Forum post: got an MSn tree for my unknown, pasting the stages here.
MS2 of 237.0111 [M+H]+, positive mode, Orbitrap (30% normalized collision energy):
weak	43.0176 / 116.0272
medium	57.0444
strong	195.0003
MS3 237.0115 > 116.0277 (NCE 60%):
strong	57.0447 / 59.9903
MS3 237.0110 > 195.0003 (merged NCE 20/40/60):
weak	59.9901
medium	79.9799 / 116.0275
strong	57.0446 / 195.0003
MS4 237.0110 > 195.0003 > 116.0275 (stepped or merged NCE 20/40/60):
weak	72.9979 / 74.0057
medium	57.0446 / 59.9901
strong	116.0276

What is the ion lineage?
C5H9N4O3S2+ -(C2H3NO3S)-> C3H6N3S+
C5H9N4O3S2+ -(C2H2O)-> C3H7N4O2S2+ -(HNO2S)-> C3H6N3S+
Formula: C5H8N4O3S2
Smiles: CC(=O)N=c1sc(S(N)(=O)=O)nn1C
Name: methazolamide
